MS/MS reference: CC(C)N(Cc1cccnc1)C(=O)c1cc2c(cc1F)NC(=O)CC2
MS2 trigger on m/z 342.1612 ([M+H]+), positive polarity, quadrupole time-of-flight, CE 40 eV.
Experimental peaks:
mass/charge = 92.050; 93.058; 94.066; 107.061; 151.123; 164.051; 191.062; 192.046; 257.109; 282.104; 342.161
I(rel) = 35; 56; 457; 26; 80; 29; 179; 1000; 38; 31; 38
CCS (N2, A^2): 189.2
